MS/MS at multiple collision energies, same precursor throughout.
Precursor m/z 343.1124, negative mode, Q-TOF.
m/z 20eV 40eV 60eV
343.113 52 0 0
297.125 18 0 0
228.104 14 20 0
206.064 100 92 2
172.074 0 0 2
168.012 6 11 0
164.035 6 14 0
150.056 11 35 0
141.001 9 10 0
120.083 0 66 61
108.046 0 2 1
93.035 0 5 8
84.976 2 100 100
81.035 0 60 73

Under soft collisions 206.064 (C11H12NOS-) leads; under hard collisions 84.976 (C3HOS-) leads.
ADDUCT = [M-H]-
FRAGMENTS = 297.125 C17H17N2O3-, 206.064 C11H12NOS-, 168.012 C7H6NO2S-, 164.035 C8H6NO3-, 150.056 C8H8NO2-, 120.083 C8H10N-, 84.976 C3HOS-, 81.035 C5H5O-
FORMULA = C18H20N2O3S
SMILES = Cc1ccc(C(=O)N2CSCC2C(=O)Nc2cccc(C)c2C)o1
NAME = N-(2,3-dimethylphenyl)-3-(5-methylfuran-2-carbonyl)-1,3-thiazolidine-4-carboxamide
